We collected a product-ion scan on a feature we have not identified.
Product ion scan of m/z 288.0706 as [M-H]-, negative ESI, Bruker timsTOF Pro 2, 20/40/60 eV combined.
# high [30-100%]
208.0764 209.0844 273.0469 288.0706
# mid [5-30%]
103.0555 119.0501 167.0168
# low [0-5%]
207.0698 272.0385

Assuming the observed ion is [M-H]-, M is 288.0706 + 1.0073 = 289.0779 Da.
Accurate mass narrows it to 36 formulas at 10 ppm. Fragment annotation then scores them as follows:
C15H15NO3S +2.1 ppm, 85%
C7H19N3O5S2 +4.4 ppm, 67%
C9H16N5O2PS +5.7 ppm, 82%
The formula C15H15NO3S best accounts for the observed fragments, at +2.1 ppm and RDBE 9.
Reading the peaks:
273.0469 C14H11NO3S-, loss of a methyl radical (CH3)
167.0168 C8H7O2S-, loss of C7H7NO
103.0555 C8H7-, loss of C7H7NO3S
Suggested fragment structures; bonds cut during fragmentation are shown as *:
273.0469 *Oc1ccccc1NS(=O)(=O)c1ccc(C=C)cc1
167.0168 *S(=O)(=O)c1ccc(C=C)cc1
103.0555 *c1ccc(C=C)cc1
The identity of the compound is C=Cc1ccc(S(=O)(=O)Nc2ccccc2OC)cc1, formula C15H15NO3S.
